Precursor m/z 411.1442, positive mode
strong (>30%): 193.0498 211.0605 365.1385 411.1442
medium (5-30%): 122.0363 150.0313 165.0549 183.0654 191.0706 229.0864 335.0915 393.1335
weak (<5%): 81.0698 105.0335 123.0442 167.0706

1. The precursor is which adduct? [M+H]+
2. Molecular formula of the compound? C23H22O7
3. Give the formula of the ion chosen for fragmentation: C23H23O7+
4. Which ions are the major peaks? 365.1385 C22H21O5+, 211.0605 C10H11O5+, 193.0498 C10H9O4+
5. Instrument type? Orbitrap ID-X
6. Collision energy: NCE 20/30/60 merged
